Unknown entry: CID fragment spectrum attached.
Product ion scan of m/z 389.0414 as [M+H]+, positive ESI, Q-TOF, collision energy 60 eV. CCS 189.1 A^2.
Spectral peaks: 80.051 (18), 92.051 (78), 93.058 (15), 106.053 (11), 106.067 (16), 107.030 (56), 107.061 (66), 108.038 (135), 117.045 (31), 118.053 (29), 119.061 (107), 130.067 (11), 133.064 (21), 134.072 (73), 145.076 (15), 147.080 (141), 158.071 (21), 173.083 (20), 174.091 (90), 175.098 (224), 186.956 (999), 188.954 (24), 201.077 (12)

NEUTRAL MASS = 388.0335
PRECURSOR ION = C17H15BrFN4O+
FRAGMENTS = 186.956 C7H5BrF+; 175.098 C9H11N4+; 108.038 C7H5F+; 107.030 C7H4F+
FORMULA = C17H14BrFN4O
RDBE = 12
GROUPS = amide; benzene ring; aryl fluoride; aryl bromide
SMILES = Cc1nc(-c2cccc(NC(=O)Cc3ccc(F)cc3Br)c2)n[nH]1
